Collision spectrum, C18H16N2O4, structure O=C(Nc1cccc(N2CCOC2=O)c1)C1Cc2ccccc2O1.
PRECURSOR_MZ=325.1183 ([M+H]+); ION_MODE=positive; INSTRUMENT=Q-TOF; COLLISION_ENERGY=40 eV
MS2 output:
big peaks:
91.0551 93.0580 119.0504 135.0925 179.0821
mid-size peaks:
103.0550 106.0665 118.0655 132.0691 147.0447 161.0714 162.0555 191.0823 205.0613 219.0771
Collision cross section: 186.2
